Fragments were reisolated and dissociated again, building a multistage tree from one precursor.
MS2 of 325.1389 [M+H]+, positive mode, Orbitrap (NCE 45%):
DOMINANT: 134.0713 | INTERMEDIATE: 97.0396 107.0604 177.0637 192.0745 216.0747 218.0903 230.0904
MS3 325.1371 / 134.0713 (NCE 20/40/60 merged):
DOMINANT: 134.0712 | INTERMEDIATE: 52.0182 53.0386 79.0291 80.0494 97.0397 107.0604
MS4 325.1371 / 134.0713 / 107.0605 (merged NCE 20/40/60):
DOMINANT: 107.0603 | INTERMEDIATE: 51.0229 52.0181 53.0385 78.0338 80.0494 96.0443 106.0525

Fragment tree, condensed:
C14H16F3N6+, minus C7H8F3N3 gives C7H8N3+, minus CHN gives C6H7N2+
FORMULA: C14H15F3N6
SMILES: N(C)(c1cc(C(F)(F)F)nc(C)n1)C1CN(c2cnccn2)C1
